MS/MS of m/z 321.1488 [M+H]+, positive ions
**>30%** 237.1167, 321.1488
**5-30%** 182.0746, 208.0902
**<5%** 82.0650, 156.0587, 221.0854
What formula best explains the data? C14H20N6OS
What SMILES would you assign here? CSc1ncc(C)c(N2CCN(Cc3noc(C)n3)CC2)n1
Instrument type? Orbitrap ID-X
CE: NCE 20%
